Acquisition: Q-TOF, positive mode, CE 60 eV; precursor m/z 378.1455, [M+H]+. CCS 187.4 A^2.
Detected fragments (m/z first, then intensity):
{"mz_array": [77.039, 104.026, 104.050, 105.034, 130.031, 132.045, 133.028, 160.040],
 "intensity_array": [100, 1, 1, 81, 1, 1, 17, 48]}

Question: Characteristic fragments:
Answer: 105.034 = benzoyl; 77.039 = phenyl
Question: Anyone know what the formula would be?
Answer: C21H19N3O4
Question: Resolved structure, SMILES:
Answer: O=C(CN1C(=O)c2ccccc2C1=O)N1CCN(C(=O)c2ccccc2)CC1
